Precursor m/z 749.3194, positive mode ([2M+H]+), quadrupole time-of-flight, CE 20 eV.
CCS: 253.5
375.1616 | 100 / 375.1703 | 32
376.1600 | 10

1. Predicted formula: C19H20F2N4O2
2. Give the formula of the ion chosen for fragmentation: C38H41F4N8O4+
